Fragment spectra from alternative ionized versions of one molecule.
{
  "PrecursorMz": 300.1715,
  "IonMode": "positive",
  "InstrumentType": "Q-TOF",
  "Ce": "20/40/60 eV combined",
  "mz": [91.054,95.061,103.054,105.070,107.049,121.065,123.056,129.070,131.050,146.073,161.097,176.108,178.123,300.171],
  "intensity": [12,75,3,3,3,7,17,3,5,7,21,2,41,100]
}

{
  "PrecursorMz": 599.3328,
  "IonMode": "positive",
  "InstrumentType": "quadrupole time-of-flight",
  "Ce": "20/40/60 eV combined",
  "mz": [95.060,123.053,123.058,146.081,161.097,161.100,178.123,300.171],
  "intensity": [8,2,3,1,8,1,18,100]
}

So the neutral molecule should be 299.1642 from 300.1715 as [M+H]+; 299.1628 from 599.3328 as [2M+H]+.
FORMULA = C17H21N3O2
FRAGMENTS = from the [M+H]+ precursor, 178.123 C11H16NO+; 161.097 C11H13O+; 123.056 C6H7N2O+; 95.061 C5H7N2+; 91.054 C7H7+
SMILES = COc1ccccc1C1CCN(C(=O)Cc2cnn(C)c2)C1
